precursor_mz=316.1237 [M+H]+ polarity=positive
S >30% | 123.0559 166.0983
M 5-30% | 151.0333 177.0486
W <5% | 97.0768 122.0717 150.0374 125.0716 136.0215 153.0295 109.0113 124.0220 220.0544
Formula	C15H17N5OS
Fragments	177.0486 C9H9N2S+, 166.0983 C8H12N3O+, 151.0333 C7H7N2S+, 123.0559 C6H7N2O+
Smiles	Cc1cc(C(=O)NCCNc2nc3ccccc3s2)n(C)n1
Instrument	Bruker timsTOF Pro 2
Collision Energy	40 eV
Ccs	176.6
